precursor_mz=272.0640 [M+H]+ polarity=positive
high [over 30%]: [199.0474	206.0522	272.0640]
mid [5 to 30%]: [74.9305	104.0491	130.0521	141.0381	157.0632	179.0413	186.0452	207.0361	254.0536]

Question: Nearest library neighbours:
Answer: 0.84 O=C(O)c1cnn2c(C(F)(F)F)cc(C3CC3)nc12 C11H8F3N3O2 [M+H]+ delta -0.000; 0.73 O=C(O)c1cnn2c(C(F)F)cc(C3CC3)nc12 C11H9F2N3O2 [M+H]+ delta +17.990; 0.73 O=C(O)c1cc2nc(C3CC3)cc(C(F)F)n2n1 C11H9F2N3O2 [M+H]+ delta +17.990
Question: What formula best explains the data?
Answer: C11H8F3N3O2
Question: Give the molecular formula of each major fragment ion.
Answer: 254.0536 C11H7F3N3O+; 206.0522 C10H6F2N3+; 157.0632 C9H7N3+
Question: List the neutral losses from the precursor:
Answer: H2O (water) to 254.0536
Question: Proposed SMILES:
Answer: O=C(O)c1cc2nc(C3CC3)cc(C(F)(F)F)n2n1
Question: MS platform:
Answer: Orbitrap ID-X
Question: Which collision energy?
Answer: NCE 45
